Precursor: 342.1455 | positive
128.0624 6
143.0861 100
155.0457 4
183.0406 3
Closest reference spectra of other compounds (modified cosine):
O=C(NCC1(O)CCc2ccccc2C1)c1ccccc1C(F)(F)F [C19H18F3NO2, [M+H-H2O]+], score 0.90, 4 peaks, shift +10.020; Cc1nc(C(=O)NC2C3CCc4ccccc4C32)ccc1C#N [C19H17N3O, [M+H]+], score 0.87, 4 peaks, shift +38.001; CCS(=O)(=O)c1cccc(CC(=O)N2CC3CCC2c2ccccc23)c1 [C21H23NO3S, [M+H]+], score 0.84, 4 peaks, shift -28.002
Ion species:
[M+H]+
Candidate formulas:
C18H19N3O4 (+2.0 ppm), C13H19F4N3O3 (+5.8 ppm), C13H25FNO6P (-6.2 ppm); 55 CHNOPSFCl formulas within 10 ppm
What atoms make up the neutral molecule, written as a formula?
C18H19N3O4
What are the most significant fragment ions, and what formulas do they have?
155.0457 C6H7N2O3+, 143.0861 C11H11+, 128.0624 C10H8+
Substructure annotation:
amide, imide, urea, benzene ring
Structure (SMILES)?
CCN1C(=O)C(=O)N(CC(=O)N2CC=C(c3ccccc3)CC2)C1=O
Instrument:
Bruker timsTOF Pro 2
Which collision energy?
20 eV
Collision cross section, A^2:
184.6
